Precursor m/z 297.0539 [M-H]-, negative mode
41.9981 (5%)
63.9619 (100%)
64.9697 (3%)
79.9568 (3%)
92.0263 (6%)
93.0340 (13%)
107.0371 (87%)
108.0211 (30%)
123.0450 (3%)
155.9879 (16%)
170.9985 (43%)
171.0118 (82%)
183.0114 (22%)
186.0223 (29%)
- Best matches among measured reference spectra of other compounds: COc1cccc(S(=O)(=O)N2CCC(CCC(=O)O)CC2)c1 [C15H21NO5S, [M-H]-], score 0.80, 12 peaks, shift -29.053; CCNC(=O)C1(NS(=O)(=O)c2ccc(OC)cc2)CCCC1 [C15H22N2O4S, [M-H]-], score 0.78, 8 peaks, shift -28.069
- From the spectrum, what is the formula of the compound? C12H14N2O5S
- Fingerprint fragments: 41.9981 = cyanate
- Compound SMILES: COc1ccc(S(=O)(=O)NC2CCC(=O)NC2=O)cc1
- Instrument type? Orbitrap ID-X
- Energy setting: NCE 60
